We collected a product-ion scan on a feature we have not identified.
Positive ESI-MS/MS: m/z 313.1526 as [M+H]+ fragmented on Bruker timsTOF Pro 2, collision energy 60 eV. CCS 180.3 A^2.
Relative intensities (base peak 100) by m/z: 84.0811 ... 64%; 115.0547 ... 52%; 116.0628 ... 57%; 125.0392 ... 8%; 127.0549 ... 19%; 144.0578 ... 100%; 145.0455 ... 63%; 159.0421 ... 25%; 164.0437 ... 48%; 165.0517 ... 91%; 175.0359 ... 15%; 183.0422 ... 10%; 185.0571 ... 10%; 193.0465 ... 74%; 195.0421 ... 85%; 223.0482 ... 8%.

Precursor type [M+H]+; M(neutral) = 313.1526 - 1.0073 = 312.1453 Da.
Candidate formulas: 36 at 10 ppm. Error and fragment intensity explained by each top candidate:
C11H25N2O6P +1.0 ppm, 66%
C16H19F3N2O +1.2 ppm, 88%
C14H16N8O +2.0 ppm, 64%
Chosen: C16H19F3N2O. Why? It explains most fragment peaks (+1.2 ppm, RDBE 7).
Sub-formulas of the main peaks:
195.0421 C11H6F3+, loss of C5H14N2O
193.0465 C11H7F2O+, loss of C5H13FN2
164.0437 C10H6F2+, loss of C6H14FN2O
159.0421 C8H6F3+, loss of C8H14N2O
144.0578 C10H8O+, loss of C6H12F3N2
115.0547 C9H7+, loss of C7H13F3N2O
84.0811 C5H10N+, loss of C11H10F3NO
Substructures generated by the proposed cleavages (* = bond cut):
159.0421 *C(*)c1cccc(C(F)(F)F)c1
144.0578 *C(=O)C1CC1c1cccc(*)c1
115.0547 *c1cccc(C2CC2*)c1
Hit: 1-(1-{2-[3-(trifluoromethyl)phenyl]cyclopropanecarbonyl}pyrrolidin-2-yl)methanamine, C16H19F3N2O, NCC1CCCN1C(=O)C1CC1c1cccc(C(F)(F)F)c1
